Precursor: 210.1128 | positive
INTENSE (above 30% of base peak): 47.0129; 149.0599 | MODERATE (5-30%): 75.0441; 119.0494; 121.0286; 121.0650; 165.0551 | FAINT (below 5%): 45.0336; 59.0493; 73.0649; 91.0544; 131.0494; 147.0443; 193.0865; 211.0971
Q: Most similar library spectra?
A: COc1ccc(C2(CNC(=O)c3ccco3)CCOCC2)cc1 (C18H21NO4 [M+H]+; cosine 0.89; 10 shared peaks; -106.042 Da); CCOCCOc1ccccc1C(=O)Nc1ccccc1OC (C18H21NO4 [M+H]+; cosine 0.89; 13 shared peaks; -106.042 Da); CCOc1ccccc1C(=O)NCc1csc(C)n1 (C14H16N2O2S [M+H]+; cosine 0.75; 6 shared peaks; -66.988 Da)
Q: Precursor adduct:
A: [M+H]+
Q: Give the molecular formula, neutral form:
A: C11H15NO3
Q: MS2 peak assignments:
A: 165.0551 C9H9O3+; 149.0599 C9H9O2+; 121.0286 C7H5O2+; 119.0494 C8H7O+; 75.0441 C3H7O2+
Q: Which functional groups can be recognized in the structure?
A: amide, benzene ring
Q: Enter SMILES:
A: CCOCCOc1ccccc1C(N)=O
Q: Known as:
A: Etosalamide
Q: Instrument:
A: Orbitrap ID-X
Q: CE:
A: NCE 20%
